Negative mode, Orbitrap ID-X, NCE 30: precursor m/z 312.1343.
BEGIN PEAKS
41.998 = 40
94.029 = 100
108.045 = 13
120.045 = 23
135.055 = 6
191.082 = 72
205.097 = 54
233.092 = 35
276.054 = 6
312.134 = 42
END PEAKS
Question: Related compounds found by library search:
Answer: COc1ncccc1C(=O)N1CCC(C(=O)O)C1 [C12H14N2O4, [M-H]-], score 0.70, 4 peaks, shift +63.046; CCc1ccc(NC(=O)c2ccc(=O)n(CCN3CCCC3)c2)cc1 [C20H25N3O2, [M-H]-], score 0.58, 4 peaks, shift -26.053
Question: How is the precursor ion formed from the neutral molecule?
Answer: [M-H]-
Question: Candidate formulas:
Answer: C10H16FN9O2 (+1.5 ppm), C15H21F2N3S (-2.7 ppm), C17H19N3O3 (-3.4 ppm), C10H24N3O6P (+4.2 ppm), C9H21ClFN7O2 (-4.3 ppm); 17 CHNOPSFCl formulas within 5 ppm
Question: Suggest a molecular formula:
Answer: C17H19N3O3
Question: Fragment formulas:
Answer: 233.092 C12H13N2O3-, 205.097 C11H13N2O2-, 191.082 C10H11N2O2-, 94.029 C5H4NO-, 41.998 CNO-
Question: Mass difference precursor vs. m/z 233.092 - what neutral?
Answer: C5H5N
Question: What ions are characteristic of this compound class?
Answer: 41.998 = cyanate
Question: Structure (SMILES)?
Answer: O=C(NCC(O)c1ccccn1)c1ccnc(OCC2CC2)c1
